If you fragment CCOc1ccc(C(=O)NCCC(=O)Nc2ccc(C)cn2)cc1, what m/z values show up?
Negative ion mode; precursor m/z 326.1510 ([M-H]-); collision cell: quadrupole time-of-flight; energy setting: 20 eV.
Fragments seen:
strong (>30%): 107.0617 [C6H7N2-] 161.0717 [C9H9N2O-] 164.0715 [C9H10NO2-] 326.1520 [C18H20N3O3-]
medium (5-30%): 149.0712 [C8H9N2O-]
weak (<5%): 218.0821 [C12H12NO3-]
Ion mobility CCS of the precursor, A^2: 186.0
